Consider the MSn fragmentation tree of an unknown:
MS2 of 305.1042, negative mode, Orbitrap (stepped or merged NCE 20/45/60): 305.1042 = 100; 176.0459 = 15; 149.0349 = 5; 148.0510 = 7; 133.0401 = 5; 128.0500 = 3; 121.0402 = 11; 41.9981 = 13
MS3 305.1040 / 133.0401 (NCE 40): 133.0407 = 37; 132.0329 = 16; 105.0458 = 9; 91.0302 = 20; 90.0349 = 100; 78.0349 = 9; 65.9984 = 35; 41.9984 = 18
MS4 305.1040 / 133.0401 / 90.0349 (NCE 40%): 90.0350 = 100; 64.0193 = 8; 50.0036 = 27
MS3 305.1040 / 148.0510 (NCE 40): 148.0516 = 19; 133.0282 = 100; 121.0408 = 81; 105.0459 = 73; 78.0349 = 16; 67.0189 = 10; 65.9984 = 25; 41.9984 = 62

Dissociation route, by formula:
C17H13N4O2-, minus C10H8N2O gives C7H5N2O-, minus CHNO gives C6H4N-
C17H13N4O2-, minus C10H7NO gives C7H6N3O-
{"adduct": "[M-H]-", "formula": "C17H14N4O2", "smiles": "C(=O)(c1cncc2ccccc12)N1CCc2c(nc[nH]c2=O)C1"}
